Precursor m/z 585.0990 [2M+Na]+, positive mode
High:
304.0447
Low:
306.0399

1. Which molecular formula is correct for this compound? C13H15NO2S2
2. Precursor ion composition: C26H30N2NaO4S4+
3. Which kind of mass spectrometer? Bruker timsTOF Pro 2
4. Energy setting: stepped 20/40/60 eV
5. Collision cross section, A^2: 236.1
